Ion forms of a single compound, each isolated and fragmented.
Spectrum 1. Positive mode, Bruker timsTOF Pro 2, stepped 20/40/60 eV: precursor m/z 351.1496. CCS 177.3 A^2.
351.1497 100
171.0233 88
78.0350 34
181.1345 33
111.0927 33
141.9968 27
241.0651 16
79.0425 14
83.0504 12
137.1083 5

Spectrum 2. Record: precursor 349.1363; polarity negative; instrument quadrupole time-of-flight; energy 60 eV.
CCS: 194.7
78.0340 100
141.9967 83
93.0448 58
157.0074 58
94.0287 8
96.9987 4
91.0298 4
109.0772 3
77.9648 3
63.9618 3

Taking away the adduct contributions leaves 350.1423 from 351.1496 as [M+H]+; 350.1436 from 349.1363 as [M-H]-.
Formula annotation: C16H22N4O3S. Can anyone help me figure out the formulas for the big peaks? from the [M+H]+ precursor, 241.0651 C10H13N2O3S+; 181.1345 C10H17N2O+; 141.9968 C5H4NO2S+; 111.0927 C6H11N2+; 78.0350 C5H4N+. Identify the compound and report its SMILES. Cc1nn(C)c(C)c1C1OCCC1CNS(=O)(=O)c1cccnc1.
